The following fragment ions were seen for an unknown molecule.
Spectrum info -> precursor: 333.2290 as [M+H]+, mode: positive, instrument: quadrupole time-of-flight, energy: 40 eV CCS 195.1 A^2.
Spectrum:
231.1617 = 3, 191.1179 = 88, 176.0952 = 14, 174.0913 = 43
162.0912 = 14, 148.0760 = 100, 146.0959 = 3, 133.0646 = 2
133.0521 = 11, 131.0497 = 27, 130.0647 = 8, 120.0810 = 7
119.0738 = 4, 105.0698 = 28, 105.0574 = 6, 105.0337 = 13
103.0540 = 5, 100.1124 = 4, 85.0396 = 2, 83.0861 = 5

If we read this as [M+H]+, the neutral should be 333.2290 - 1.0073 = 332.2217 Da.
15 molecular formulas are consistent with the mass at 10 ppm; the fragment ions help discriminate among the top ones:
C18H28N4O2 +1.5 ppm, 100%
C13H29ClN8 +4.1 ppm, 85%
C11H25FN10O +6.1 ppm, 21%
C13H26F2N8 -9.4 ppm, 79%
C14H24N10 +9.6 ppm, 93%
In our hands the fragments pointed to C18H28N4O2: +1.5 ppm, RDBE 7.
Main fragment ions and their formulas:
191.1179 C11H15N2O+, loss of C7H14N2O
176.0952 C10H12N2O+, loss of C8H17N2O
174.0913 C11H12NO+, loss of C7H17N3O
162.0912 C10H12NO+, loss of C8H17N3O
148.0760 C9H10NO+, loss of C9H19N3O
131.0497 C9H7O+, loss of C9H22N4O
105.0698 C8H9+, loss of C10H20N4O2
Portions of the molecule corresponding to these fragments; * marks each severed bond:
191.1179 *CCNC(=O)c1ccc(C(C)N)cc1
176.0952 *CNC(=O)c1ccc(C(C)N)cc1
174.0913 *CCNC(=O)c1ccc(C(*)C)cc1
162.0912 *CNC(=O)c1ccc(C(*)C)cc1
Verdict: CC(N)c1ccc(C(=O)NCCNC(=O)NC2CCCCC2)cc1 (formula C18H28N4O2).
